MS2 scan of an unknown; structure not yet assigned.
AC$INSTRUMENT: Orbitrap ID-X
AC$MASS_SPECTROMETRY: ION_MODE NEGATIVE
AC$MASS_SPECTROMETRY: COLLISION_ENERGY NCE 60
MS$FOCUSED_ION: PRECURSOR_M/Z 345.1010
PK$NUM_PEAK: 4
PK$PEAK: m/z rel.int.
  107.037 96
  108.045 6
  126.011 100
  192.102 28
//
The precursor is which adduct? [M-H]-
Which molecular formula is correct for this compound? C18H19ClN2O3
Inferred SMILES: O=C(Nc1ccc(Cl)cc1)Nc1cccc(OCC2CCCO2)c1
